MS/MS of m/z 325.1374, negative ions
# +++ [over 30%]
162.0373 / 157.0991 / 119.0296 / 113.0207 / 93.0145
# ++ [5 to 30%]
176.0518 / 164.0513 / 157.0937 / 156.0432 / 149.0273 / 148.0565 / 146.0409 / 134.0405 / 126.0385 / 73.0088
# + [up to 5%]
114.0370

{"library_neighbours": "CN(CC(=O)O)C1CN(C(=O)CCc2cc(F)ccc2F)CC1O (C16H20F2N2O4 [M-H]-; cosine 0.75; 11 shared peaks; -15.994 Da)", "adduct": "[M-H]-", "candidate_formulas": "C16H20F2N2O3 (+1.5 ppm), C14H22F4N2S (+2.1 ppm), C14H19F5N2O (+9.0 ppm); 43 CHNOPSFCl formulas within 10 ppm", "formula": "C16H20F2N2O3", "precursor_ion": "C16H19F2N2O3-", "groups": "carboxylic acid, amide, secondary amine, benzene ring, pyrrolidine, aryl fluoride", "smiles": "CC1(NCC(=O)O)CCN(C(=O)CCc2cc(F)ccc2F)C1", "name": "2-({1-[3-(2,5-difluorophenyl)propanoyl]-3-methylpyrrolidin-3-yl}amino)acetic acid", "instrument": "Bruker timsTOF Pro 2", "collision_energy": "60 eV", "ccs": "173.3"}
